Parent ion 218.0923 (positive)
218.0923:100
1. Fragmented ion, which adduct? [M+H]+
2. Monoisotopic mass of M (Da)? 217.0851
3. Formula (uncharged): C11H11N3O2
4. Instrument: Orbitrap ID-X
5. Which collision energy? NCE 20
